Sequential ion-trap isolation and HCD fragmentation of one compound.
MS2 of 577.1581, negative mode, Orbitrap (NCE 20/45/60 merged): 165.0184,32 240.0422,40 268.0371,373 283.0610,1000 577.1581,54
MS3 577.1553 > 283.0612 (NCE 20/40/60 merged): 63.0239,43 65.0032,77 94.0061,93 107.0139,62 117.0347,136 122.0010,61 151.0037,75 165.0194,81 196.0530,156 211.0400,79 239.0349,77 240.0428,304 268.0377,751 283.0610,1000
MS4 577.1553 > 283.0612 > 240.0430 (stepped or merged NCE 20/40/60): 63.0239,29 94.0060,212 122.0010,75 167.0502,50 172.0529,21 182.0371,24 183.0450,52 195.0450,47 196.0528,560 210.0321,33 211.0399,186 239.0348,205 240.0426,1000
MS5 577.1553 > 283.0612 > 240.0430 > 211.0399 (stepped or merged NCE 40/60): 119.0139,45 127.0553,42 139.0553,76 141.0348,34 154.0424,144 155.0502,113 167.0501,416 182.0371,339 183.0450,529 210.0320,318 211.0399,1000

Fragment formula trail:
C27H29O14- -(C11H18O9)-> C16H11O5- -(C2H3O)-> C14H8O4- -(CHO)-> C13H7O3-
Adduct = [M-H]-
Formula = C27H30O14
Class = Phenylpropanoids and polyketides / Flavonoids
Name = Yuankanin
Smiles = c1cc(O)ccc1-c1cc(=O)c2c(OC3OC(COC4OCC(O)C(O)C4O)C(O)C(O)C3O)cc(OC)cc2o1
